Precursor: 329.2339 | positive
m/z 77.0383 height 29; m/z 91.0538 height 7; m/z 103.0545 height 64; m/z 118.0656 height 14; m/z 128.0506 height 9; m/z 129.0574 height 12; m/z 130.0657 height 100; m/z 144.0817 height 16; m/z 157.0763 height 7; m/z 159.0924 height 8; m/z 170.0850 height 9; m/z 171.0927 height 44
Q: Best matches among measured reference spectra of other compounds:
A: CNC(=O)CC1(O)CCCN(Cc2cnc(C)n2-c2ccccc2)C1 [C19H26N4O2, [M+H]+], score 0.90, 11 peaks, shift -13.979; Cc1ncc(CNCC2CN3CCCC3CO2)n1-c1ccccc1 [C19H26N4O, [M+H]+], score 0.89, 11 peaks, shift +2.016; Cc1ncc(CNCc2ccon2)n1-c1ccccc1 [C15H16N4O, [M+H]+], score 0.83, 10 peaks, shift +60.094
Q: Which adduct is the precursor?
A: [M+H]+
Q: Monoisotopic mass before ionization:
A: 328.2263
Q: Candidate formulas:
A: C19H28N4O (+1.0 ppm), C18H33ClN2O (-4.6 ppm), C12H25FN10 (+5.6 ppm); 15 CHNOPSFCl formulas within 10 ppm
Q: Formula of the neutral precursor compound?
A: C19H28N4O
Q: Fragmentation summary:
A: 171.0927 C11H11N2+; 170.0850 C11H10N2+; 159.0924 C10H11N2+; 128.0506 C9H6N+; 77.0383 C6H5+
Q: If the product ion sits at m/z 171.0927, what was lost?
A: C8H18N2O
Q: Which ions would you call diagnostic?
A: 77.0383 = phenyl
Q: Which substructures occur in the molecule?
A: methoxy, secondary amine, tertiary amine, benzene ring, piperidine, imidazole
Q: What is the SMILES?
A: COC1CCN(CCNCc2cnc(C)n2-c2ccccc2)CC1
Q: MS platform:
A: Bruker timsTOF Pro 2
Q: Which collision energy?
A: 60 eV
Q: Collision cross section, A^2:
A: 177.1
